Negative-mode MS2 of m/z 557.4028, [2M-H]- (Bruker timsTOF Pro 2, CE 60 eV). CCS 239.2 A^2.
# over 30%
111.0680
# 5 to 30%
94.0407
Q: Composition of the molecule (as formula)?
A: C14H25N5O
Q: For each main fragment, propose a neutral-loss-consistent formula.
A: 111.0680 C4H7N4-; 94.0407 C4H4N3-
Q: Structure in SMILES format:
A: CC(CCC1CCCC1)NC(=O)NC(C)c1nc[nH]n1
